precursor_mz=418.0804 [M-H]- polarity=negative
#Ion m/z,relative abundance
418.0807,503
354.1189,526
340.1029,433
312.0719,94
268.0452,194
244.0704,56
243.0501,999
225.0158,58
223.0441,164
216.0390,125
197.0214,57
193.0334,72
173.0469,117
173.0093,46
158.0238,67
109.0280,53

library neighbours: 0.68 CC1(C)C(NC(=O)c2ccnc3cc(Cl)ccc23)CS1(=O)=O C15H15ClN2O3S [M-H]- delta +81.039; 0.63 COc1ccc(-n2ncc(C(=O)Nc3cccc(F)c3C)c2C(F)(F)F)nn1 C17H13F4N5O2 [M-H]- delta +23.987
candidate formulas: C15H16F3N5O4S (+0.4 ppm), C14H27Cl2N3O3S2 (+1.4 ppm), C13H24ClFN3O5PS (+7.1 ppm); 238 CHNOPSFCl formulas within 10 ppm
formula: C15H16F3N5O4S
fragments: 354.1189 C15H15F3N5O2-, 340.1029 C14H13F3N5O2-, 312.0719 C12H9F3N5O2-, 268.0452 C10H5F3N5O-, 243.0501 C9H6F3N4O-, 223.0441 C9H5F2N4O-, 193.0334 C8H3F2N4-, 173.0469 C8H5N4O-
groups: amide, sulfone, methoxy, pyrazole, trifluoromethyl
smiles: COc1ccc(-n2ncc(C(=O)NC3CS(=O)(=O)C3(C)C)c2C(F)(F)F)nn1
instrument: Bruker timsTOF Pro 2
collision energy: stepped 20/40/60 eV
ccs: 195.4
